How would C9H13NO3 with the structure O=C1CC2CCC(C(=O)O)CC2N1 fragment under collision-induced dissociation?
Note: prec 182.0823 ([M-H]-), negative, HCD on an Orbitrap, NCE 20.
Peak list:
58.0295 4 C2H4NO-
138.0922 22 C8H12NO-
182.0819 100 C9H12NO3-
